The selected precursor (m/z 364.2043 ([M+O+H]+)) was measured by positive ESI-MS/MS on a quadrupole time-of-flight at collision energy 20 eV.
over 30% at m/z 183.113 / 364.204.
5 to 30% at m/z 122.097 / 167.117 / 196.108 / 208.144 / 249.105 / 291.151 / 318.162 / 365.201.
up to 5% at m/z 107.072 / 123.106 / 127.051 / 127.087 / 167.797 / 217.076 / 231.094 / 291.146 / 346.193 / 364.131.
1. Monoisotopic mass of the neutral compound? 347.2009
2. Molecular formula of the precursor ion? C19H27FN3O3+
3. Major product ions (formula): 318.162 C17H21FN3O2+, 291.151 C16H20FN2O2+, 249.105 C13H14FN2O2+, 208.144 C11H18N3O+, 183.113 C9H15N2O2+
4. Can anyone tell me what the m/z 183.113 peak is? C9H15N2O2+
5. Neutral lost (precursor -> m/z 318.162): C2H6O
6. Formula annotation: C19H26FN3O2
7. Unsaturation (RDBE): 8
8. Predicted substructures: alcohol; tertiary amine; urea; benzene ring; pyrrolidine; aryl fluoride
9. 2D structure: CC1CC(NC(=O)N2CC(O)CC2c2cccc(F)c2)CN1C1CC1
